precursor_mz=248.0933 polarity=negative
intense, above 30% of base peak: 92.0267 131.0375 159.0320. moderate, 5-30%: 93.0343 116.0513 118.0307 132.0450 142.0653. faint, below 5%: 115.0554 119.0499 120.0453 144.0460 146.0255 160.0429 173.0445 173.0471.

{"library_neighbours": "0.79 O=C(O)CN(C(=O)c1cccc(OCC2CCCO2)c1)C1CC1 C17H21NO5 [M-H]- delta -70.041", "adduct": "[M-H]-", "candidate_formulas": "C13H15NO4 (+1.9 ppm), C7H16N5O3P (+6.0 ppm), C14H16FNS (+7.3 ppm); 10 CHNOPSFCl formulas within 10 ppm", "formula": "C13H15NO4", "rdbe": "7", "groups": "carboxylic acid; amide; methoxy; benzene ring", "smiles": "COc1cccc(C(=O)N(CC(=O)O)C2CC2)c1", "instrument": "Bruker timsTOF Pro 2", "collision_energy": "60 eV", "ccs": "155.7"}
